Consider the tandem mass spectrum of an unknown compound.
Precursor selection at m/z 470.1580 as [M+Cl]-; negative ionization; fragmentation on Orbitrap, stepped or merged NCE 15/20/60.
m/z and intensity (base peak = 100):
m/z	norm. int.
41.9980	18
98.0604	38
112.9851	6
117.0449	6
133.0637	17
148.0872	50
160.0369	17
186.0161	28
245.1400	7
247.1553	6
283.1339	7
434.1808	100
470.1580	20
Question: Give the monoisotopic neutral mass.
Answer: 435.1882
Question: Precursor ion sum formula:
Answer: C21H24ClF3N5O2-
Question: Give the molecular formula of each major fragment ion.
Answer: 247.1553 C13H19N4O-, 245.1400 C13H17N4O-, 160.0369 C7H5F3N-, 148.0872 C8H10N3-, 133.0637 C7H7N3-, 117.0449 C7H5N2-, 98.0604 C5H8NO-, 41.9980 CNO-
Question: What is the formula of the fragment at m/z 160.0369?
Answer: C7H5F3N-
Question: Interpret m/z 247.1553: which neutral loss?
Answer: C8H5ClF3NO
Question: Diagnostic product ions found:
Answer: 41.9980 = cyanate
Question: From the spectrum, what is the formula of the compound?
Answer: C21H24F3N5O2
Question: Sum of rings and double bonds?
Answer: 11
Question: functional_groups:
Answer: amide, urea, benzene ring, imidazole, trifluoromethyl
Question: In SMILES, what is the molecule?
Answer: Cn1c(CNC(=O)C2CCC2)nc2c1CN(C(=O)Nc1ccc(C(F)(F)F)cc1)CC2
